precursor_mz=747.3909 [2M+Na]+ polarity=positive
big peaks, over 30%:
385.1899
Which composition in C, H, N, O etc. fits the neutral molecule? C20H27FN2O3. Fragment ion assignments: 385.1899 C20H27FN2NaO3+. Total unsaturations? 8. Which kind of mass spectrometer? Bruker timsTOF Pro 2. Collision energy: 60 eV. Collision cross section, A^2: 258.5.
